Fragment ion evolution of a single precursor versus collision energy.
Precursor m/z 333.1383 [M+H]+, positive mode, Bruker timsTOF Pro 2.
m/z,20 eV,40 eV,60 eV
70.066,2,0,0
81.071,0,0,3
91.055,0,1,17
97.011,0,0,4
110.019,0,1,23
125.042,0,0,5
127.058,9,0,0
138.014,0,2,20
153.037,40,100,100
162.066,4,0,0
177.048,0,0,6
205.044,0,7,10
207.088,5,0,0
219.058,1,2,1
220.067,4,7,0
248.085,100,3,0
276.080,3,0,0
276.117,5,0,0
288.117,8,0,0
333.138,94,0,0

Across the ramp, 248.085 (C12H14N3OS+) is the base peak at the low end and 153.037 (C8H9OS+) at the high end.
FORMULA	C16H20N4O2S
SMILES	CCc1sc(C(=O)Nc2cnn(CC(=O)NC3CC3)c2)cc1C
NAME	N-{1-[(cyclopropylcarbamoyl)methyl]-1H-pyrazol-4-yl}-5-ethyl-4-methylthiophene-2-carboxamide
